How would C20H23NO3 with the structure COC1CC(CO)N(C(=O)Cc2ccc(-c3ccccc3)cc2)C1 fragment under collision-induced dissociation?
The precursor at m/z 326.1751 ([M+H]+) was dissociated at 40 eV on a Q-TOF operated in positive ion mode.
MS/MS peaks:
82.065=11.5 [C5H8N+] 100.076=18.8 [C5H10NO+] 114.092=3.2 [C6H12NO+] 132.103=24.3 [C6H14NO2+] 152.063=3.4 [C12H8+] 165.071=3.8 [C13H9+] 167.086=100.0 [C13H11+]
